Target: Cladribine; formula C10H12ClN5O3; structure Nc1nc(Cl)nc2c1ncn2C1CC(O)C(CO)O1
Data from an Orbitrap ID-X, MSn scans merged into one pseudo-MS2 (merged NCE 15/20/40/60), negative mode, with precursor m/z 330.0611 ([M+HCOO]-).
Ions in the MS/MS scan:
strong (>30%): 284.054 132.031 44.998
medium (5-30%): 248.078 168.008 131.023 66.009
weak (<5%): 194.023 158.046 105.020
